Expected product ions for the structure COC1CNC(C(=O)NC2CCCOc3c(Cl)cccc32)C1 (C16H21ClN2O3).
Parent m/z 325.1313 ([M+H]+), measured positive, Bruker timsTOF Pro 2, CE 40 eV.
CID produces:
#mass/charge	Rel. Int. [%]
68.0498	5
100.0762	36
115.0548	3
117.0704	14
125.0157	24
127.0549	3
131.0499	7
141.0109	10
145.0657	37
145.0980	2
146.0731	100
153.0469	6
181.0423	64
